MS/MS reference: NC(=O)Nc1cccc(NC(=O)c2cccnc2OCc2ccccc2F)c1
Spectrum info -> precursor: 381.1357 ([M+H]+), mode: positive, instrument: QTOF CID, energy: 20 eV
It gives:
high (30-100%): m/z 122.0234 [C6H4NO2+], 231.0669, 363.1255 [C20H16FN4O2+]
mid (5-30%): m/z 109.0444 [C7H6F+], 260.1182, 268.0734, 339.1316
low (0-5%): m/z 109.0477, 230.0639, 320.1200 [C19H15FN3O+], 364.1079 [C20H15FN3O3+]
CCS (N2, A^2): 268.4
